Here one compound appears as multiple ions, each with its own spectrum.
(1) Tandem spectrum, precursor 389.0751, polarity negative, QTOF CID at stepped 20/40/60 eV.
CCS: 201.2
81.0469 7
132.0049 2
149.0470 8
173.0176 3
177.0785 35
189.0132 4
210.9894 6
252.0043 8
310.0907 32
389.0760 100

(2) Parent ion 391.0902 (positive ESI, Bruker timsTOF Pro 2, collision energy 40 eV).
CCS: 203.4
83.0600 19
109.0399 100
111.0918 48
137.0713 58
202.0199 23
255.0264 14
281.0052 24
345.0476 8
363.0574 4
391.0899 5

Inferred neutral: 390.0824 from 389.0751 as [M-H]-; 390.0829 from 391.0902 as [M+H]+
Formula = C17H18N4O3S2
Fragments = from the [M-H]- precursor, 310.0907 C16H14N4OS-, 252.0043 C10H8N2O2S2-, 81.0469 C4H5N2-
Smiles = CCn1nc(C)cc1C(=O)Nc1nc(-c2ccc(S(C)(=O)=O)cc2)cs1
